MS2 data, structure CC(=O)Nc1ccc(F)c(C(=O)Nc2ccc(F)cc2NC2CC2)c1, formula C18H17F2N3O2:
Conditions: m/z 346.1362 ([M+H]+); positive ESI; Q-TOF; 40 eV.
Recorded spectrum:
Peak: 83.0294 / 6; Peak: 110.0407 / 16; Peak: 111.0245 / 11; Peak: 124.0558 / 2; Peak: 138.0356 / 9; Peak: 139.0198 / 5; Peak: 152.0512 / 12; Peak: 180.0464 / 100; Peak: 245.0765 / 3; Peak: 288.0944 / 4; Peak: 328.1258 / 5
